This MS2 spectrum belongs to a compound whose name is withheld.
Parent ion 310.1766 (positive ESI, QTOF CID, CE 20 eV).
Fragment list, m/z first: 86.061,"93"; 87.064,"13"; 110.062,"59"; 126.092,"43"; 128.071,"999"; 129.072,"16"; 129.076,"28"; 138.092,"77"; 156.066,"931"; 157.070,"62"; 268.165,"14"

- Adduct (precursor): [M+H]+
- So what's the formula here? C15H23N3O4
- Canonical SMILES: CCc1noc(CC)c1CNC(=O)C1COCCN1C(C)=O
